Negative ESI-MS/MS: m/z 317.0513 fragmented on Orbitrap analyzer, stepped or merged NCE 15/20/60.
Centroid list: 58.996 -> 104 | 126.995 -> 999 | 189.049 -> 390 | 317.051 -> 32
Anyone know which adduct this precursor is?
[M-H]-
What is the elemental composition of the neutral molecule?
C16H15ClN2OS
Give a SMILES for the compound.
Clc1ccc(OCCSCc2nc3ccccc3[nH]2)cc1
